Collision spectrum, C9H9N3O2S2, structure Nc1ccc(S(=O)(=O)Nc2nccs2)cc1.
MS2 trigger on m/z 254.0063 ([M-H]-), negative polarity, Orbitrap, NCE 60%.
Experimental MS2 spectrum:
63.962 100
65.014 39
70.983 8
92.050 28
97.994 99
156.012 18
